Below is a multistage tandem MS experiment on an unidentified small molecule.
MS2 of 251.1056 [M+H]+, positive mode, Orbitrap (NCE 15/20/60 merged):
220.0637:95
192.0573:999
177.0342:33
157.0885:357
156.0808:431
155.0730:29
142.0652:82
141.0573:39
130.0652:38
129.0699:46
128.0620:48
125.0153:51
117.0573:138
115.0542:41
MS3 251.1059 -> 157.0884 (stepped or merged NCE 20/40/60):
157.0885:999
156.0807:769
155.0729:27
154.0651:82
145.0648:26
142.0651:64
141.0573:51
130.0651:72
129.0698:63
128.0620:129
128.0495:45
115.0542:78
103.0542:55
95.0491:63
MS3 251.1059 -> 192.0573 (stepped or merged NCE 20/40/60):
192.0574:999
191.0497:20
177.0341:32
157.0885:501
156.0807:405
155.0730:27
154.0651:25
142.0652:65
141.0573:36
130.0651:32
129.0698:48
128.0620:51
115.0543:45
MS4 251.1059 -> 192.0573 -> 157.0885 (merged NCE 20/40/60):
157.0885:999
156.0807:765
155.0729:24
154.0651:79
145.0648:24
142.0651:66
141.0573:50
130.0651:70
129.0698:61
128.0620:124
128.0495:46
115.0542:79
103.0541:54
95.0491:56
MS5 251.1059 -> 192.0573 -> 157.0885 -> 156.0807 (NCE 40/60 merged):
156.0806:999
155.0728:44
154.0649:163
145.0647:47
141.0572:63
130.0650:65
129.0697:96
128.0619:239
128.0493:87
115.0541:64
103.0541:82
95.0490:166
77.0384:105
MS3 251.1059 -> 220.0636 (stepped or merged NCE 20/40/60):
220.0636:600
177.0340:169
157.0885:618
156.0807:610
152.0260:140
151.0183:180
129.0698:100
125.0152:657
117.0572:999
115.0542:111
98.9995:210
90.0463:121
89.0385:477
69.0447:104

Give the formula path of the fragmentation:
C12H16ClN4+ -(CH5N3)-> C11H11ClN+ -(Cl)-> C11H11N+ -(H)-> C11H10N+
C12H16ClN4+ -(CH5N)-> C11H11ClN3+
{"formula": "C12H15ClN4", "smiles": "CNC(C)c1cn(-c2ccc(Cl)cc2C)nn1"}
